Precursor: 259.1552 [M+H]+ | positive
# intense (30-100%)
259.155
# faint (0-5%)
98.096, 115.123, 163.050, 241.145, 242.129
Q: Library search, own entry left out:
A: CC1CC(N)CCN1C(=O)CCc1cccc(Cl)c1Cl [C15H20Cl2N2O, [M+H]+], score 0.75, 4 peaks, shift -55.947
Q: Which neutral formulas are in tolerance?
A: C14H18N4O (-0.5 ppm), C14H26S2 (+1.3 ppm), C6H20ClFN8 (-1.6 ppm), C9H18F4N4 (+4.5 ppm), C11H19FN4O2 (-5.0 ppm); 6 CHNOPSFCl formulas within 5 ppm
Q: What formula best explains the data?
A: C14H18N4O
Q: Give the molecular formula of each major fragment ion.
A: 242.129 C14H16N3O+; 241.145 C14H17N4+
Q: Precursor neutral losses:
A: H3N (ammonia) to 242.129, H2O (water) to 241.145
Q: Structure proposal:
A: O=C(NCC1CCCNC1)c1n[nH]c2ccccc12
Q: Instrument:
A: Orbitrap ID-X
Q: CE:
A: NCE 20
